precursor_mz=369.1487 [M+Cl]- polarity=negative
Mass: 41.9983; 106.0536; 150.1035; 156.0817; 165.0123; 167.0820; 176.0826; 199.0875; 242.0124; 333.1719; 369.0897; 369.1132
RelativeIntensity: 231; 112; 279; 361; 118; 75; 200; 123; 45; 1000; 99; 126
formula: C20H22N4O
fragments: 333.1719 C20H21N4O-, 156.0817 C11H10N-, 150.1035 C8H12N3-
smiles: O=C(c1ccc(Cc2ccccc2)[nH]1)N1CCCCC1c1ncc[nH]1
instrument: Orbitrap ID-X, MSn scans merged into one pseudo-MS2
collision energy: stepped or merged NCE 20/30/40/60
